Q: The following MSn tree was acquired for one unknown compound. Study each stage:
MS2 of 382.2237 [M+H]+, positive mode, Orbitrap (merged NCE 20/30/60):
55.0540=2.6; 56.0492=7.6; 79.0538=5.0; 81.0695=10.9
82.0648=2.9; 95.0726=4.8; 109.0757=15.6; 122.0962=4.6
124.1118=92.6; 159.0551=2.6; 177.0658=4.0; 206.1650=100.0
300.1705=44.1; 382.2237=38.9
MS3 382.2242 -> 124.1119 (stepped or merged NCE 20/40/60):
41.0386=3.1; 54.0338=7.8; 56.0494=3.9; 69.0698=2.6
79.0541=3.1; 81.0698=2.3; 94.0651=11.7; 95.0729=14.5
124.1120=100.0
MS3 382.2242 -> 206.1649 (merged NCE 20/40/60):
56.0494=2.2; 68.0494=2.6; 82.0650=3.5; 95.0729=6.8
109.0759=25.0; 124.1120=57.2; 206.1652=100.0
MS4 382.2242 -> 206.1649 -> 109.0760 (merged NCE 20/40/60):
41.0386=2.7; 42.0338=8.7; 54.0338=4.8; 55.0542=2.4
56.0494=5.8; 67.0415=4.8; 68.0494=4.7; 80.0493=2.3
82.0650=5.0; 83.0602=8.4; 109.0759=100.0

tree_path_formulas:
C21H28N5O2+ -(C13H14N4O2)-> C8H14N+
C21H28N5O2+ -(C9H8N2O2)-> C12H20N3+ -(C6H11N)-> C6H9N2+
Molecular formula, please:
C21H27N5O2
Structure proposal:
COc1ccc2c(=O)n(CC3CCN(CCn4cc(C)cn4)CC3)cnc2c1
